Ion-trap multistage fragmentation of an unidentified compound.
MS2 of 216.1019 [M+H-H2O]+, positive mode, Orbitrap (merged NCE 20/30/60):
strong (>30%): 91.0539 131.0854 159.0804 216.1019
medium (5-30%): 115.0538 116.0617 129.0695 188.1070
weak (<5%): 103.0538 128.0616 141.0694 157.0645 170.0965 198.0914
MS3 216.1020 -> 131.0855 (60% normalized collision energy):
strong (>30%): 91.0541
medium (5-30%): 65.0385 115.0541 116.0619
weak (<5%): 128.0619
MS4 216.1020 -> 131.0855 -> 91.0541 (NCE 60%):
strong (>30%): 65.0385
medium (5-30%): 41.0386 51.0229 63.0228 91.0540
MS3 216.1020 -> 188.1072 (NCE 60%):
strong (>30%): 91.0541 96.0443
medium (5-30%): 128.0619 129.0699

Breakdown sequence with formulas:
C13H14NO2+ -(C3H3NO2)-> C10H11+ -(C3H4)-> C7H7+
C13H14NO2+ -(CO)-> C12H14NO+
Q: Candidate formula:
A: C13H15NO3
Q: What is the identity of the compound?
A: 3-benzyl-1-methyl-2-oxopyrrolidine-3-carboxylic acid
Q: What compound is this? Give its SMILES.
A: CN1CCC(Cc2ccccc2)(C(=O)O)C1=O
